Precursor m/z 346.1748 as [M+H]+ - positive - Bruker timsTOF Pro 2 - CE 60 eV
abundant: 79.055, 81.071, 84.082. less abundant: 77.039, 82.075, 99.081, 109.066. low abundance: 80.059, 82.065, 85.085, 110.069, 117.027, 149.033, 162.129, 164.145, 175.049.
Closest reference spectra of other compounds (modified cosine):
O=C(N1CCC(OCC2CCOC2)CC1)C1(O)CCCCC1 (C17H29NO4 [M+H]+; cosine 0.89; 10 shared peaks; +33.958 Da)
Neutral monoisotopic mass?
345.1664
Candidate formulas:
C13H24ClN7O2 (-1.4 ppm), C14H27F3NO3P (-1.6 ppm), C16H22F3N3O2 (+3.2 ppm), C12H29Cl2N5O2 (-6.7 ppm), C21H22F3N (-8.4 ppm); 46 CHNOPSFCl formulas within 10 ppm
Proposed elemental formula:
C16H22F3N3O2
Can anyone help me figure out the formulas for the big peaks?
149.033 C5H4F3N2+; 99.081 C6H11O+; 84.082 C5H10N+; 81.071 C6H9+
Putative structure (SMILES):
O=C(N1CCCC(n2ccc(C(F)(F)F)n2)C1)C1(O)CCCCC1
Structure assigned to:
1-{3-[3-(trifluoromethyl)-1H-pyrazol-1-yl]piperidine-1-carbonyl}cyclohexan-1-ol
